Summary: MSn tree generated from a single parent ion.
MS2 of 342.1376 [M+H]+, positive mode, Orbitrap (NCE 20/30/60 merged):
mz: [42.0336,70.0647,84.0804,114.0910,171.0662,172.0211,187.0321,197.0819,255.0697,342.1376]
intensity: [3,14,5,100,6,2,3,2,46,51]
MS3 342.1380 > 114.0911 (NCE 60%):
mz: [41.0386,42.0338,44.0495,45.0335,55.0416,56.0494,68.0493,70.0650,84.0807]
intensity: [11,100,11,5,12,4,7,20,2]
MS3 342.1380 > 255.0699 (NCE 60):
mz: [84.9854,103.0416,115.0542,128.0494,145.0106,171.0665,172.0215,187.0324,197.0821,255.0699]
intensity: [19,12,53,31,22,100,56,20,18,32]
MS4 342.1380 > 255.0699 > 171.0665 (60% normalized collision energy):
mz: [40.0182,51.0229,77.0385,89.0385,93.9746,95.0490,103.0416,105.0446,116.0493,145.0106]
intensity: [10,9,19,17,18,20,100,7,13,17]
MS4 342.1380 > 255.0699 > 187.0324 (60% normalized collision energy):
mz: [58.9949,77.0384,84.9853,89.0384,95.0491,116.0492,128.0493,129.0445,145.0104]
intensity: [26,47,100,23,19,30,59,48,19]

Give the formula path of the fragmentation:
C17H20N5OS+ -(C11H8N4S)-> C6H12NO+
C17H20N5OS+ -(C4H9NO)-> C13H11N4S+
{"formula": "C17H19N5OS", "smiles": "c1ccc(-c2cc(SCCN3CCOCC3)n3ncnc3n2)cc1"}
